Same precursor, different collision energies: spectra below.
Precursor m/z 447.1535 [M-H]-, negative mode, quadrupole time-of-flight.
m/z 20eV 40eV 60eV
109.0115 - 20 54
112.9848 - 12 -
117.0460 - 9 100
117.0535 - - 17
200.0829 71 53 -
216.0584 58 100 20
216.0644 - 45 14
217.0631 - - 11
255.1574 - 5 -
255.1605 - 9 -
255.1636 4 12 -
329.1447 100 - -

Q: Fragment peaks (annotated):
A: 329.1447 C17H21N4OS-, 216.0584 C11H10N3S-
Q: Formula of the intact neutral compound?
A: C21H28N4O3S2
Q: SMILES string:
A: CC(C)CN(C(=O)CSc1nc(C2CC2)n(-c2ccccc2)n1)C1CCS(=O)(=O)C1
